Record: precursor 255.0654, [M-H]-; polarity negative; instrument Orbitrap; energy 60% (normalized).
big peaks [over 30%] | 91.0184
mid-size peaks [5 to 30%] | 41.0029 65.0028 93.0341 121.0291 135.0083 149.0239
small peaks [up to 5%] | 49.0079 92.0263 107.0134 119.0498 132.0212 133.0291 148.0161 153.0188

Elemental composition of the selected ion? C15H11O4-
Which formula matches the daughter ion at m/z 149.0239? C8H5O3-
Determine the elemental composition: C15H12O4
Ring/double-bond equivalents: 10
Into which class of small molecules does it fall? Isoflavonoids / Isoflavans
Identify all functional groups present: ketone, phenol, benzene ring
Propose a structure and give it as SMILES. O=C1c2ccc(O)cc2OCC1c1ccc(O)cc1
Identify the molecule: dihydrodaidzein
Anyone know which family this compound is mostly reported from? Fabaceae
